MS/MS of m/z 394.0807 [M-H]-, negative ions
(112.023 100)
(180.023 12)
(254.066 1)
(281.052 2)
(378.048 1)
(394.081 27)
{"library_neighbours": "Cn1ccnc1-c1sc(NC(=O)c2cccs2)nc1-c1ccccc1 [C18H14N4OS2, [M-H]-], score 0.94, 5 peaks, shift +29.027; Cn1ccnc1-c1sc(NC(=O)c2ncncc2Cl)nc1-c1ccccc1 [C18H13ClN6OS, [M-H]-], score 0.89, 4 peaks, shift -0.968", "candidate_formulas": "C12H19Cl2N7O4 (+1.1 ppm), C19H17N5OS2 (+1.3 ppm), C23H16ClF2NO (-2.2 ppm); 172 CHNOPSFCl formulas within 10 ppm", "formula": "C19H17N5OS2", "precursor_ion": "C19H16N5OS2-", "fragments": "112.023 C5H6NS-", "smiles": "CCc1ncc(C(=O)Nc2nc(-c3ccccc3)c(-c3nccn3C)s2)s1", "instrument": "Bruker timsTOF Pro 2", "collision_energy": "40 eV", "ccs": "201.2"}
